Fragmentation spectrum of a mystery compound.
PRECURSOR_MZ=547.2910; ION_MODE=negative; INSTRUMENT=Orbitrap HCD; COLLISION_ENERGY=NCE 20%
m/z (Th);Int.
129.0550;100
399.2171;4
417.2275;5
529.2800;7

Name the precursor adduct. [M-H]-
Assign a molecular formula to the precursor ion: C30H43O9-
Assign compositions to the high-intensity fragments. 529.2800 C30H41O8-, 417.2275 C24H33O6-, 129.0550 C6H9O3-
Determine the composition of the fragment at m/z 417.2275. C24H33O6-
Write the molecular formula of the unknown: C30H44O9
Into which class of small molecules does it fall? Lipids and lipid-like molecules > Prenol lipids
Biosynthetic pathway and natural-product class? Terpenoids > Triterpenoids
State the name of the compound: 20-Hydroxylganoderic acid G
SMILES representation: CC(CC(=O)CC(C)(O)C1CC(=O)C2(C)C3=C(C(=O)C(O)C12C)C1(C)CCC(O)C(C)(C)C1CC3O)C(=O)O
Anyone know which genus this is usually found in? Ganoderma
